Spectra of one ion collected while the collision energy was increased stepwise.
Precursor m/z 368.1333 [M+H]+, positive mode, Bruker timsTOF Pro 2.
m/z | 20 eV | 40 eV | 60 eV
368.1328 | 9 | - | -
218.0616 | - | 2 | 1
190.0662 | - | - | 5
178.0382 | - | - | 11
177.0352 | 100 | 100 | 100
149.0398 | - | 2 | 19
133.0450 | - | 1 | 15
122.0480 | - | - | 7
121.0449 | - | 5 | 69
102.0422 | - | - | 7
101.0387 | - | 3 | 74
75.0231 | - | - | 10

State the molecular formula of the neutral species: C18H22FNO4S. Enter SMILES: Cc1c(C(=O)N(CC(C)C)C2CCS(=O)(=O)C2)oc2ccc(F)cc12. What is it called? N-(1,1-dioxo-1lambda6-thiolan-3-yl)-5-fluoro-3-methyl-N-(2-methylpropyl)-1-benzofuran-2-carboxamide.
